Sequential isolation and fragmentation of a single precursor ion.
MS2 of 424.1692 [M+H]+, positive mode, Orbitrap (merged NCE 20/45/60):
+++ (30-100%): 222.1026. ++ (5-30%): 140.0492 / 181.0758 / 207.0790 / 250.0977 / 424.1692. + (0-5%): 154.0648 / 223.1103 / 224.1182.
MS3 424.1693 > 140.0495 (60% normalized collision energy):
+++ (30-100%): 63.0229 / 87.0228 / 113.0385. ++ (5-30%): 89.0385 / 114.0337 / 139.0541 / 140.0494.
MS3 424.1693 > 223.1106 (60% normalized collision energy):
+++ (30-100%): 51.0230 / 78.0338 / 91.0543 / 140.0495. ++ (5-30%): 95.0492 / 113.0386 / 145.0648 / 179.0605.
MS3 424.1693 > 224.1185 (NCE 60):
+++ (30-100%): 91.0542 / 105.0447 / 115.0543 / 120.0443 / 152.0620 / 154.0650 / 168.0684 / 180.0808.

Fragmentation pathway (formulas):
C21H20F2N7O+ -(C7H6F2N4O)-> C14H14N3+
Q: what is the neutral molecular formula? C21H19F2N7O
Structure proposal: Cc1nn(C)c2nc(-c3ccccc3)cc(C(=O)N3CCn4c(nnc4C(F)F)C3)c12
